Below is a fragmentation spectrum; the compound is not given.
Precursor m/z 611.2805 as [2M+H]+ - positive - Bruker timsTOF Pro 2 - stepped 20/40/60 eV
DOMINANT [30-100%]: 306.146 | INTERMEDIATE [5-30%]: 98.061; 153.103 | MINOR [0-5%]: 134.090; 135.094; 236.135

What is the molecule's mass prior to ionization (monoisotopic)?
305.1376
Calculated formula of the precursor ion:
C30H39N6O8+
Product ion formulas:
306.146 C15H20N3O4+; 153.103 C8H13N2O+; 98.061 C5H8NO+
Which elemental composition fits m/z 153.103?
C8H13N2O+
What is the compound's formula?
C15H19N3O4
Total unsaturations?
8
What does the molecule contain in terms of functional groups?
amide; lactam; piperazine; furan
Annotated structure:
Cc1ccc(N2CCN(C(=O)C3CCC(=O)N3C)CC2=O)o1
